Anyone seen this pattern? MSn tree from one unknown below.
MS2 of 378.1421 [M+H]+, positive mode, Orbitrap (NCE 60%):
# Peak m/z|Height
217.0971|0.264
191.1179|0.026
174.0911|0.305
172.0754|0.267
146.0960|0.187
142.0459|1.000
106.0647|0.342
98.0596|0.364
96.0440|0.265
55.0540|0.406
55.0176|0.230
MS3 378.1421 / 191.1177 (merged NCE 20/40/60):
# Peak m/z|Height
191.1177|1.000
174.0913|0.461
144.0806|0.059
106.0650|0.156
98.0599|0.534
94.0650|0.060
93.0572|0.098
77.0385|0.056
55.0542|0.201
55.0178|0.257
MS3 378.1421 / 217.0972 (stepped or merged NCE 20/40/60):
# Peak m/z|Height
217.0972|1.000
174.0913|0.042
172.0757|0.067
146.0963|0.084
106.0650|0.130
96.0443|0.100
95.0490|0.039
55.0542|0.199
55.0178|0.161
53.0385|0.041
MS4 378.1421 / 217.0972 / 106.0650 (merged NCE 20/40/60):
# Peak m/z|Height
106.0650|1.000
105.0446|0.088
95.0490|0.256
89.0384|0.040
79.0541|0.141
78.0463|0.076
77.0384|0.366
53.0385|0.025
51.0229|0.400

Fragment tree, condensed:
C19H19F3N3O2+, minus C8H4F3NO gives C11H15N2O+
C19H19F3N3O2+, minus C7H6F3N gives C12H13N2O2+, minus C5H5NO2 gives C7H8N+
Question: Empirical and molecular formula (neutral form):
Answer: C19H18F3N3O2
Question: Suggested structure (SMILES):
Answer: c1(N2CC(CNC(=O)Nc3ccccc3C(F)(F)F)CC2=O)ccccc1
